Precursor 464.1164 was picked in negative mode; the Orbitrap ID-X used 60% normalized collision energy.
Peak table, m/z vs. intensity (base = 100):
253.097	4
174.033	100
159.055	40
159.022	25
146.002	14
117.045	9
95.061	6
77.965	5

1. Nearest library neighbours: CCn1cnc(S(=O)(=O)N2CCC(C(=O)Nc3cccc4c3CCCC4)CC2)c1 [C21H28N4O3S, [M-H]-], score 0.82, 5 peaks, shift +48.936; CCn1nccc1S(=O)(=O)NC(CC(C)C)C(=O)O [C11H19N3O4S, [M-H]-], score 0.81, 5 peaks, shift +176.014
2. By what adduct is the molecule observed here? [M+Cl]-
3. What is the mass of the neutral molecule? 429.1471
4. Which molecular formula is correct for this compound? C20H23N5O4S
5. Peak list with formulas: 95.061 C5H7N2-; 77.965 NO2S-
6. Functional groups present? amide, sulfonamide, benzene ring, piperidine, imidazole
7. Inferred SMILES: CCn1cnc(S(=O)(=O)N2CCC(C(=O)Nc3cccc(-c4ccno4)c3)CC2)c1
8. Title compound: 1-[(1-ETHYL-1H-IMIDAZOL-4-YL)SULFONYL]-N-[3-(1,2-OXAZOL-5-YL)PHENYL]PIPERIDINE-4-CARBOXAMIDE
